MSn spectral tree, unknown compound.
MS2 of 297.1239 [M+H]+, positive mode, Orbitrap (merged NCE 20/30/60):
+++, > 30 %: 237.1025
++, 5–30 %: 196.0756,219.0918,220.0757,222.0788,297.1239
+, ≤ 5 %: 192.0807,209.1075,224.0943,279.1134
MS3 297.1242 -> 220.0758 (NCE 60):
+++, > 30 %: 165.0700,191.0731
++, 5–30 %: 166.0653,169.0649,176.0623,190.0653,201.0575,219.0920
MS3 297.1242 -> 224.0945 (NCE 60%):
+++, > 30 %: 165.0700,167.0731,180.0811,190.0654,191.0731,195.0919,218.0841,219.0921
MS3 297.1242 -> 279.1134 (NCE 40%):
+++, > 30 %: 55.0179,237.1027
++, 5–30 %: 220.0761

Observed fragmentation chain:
C17H17N2O3+ -(C2H7NO2)-> C15H10NO+
C17H17N2O3+ -(C3H5O2)-> C14H12N2O+
C17H17N2O3+ -(H2O)-> C17H15N2O2+
- Determine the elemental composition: C17H16N2O3
- Chemical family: Indolines
- Propose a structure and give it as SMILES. Cc1c[nH]c(C=C2C(=O)Nc3ccccc32)c1CCC(=O)O
